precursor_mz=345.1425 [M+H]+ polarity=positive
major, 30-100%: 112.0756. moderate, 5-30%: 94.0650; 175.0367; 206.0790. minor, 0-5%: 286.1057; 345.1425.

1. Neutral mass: 344.1348
2. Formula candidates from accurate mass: C11H25FN4O3S2 (0.0 ppm), C16H19F3N2O3 (+1.3 ppm), C22H20N2S (+1.5 ppm), C13H20F4N2O4 (-2.0 ppm); 35 CHNOPSFCl formulas within 5 ppm
3. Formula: C16H19F3N2O3
4. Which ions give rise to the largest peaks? 206.0790 C9H11F3NO+, 175.0367 C8H6F3O+, 112.0756 C6H10NO+, 94.0650 C6H8N+
5. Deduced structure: O1CCC2NC(C(=O)N(C)Cc3ccc(OC(F)(F)F)cc3)CC12
6. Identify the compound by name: rac-(3aR,5R,6aR)-N-methyl-N-{[4-(trifluoromethoxy)phenyl]methyl}-hexahydro-2H-furo[3,2-b]pyrrole-5-carboxamide
7. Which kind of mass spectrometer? Orbitrap ID-X
8. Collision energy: NCE 30%
